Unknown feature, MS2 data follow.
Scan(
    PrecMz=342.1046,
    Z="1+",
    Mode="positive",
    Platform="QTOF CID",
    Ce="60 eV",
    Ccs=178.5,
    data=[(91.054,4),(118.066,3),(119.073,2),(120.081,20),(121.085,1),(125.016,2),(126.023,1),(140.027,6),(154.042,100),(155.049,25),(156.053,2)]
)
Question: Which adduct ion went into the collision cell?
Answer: [M+H]+
Question: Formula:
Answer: C15H20ClN3O2S
Question: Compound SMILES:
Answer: O=S(=O)(c1cn(CC(C)C)cn1)N(C)c1ccc(C)c(Cl)c1
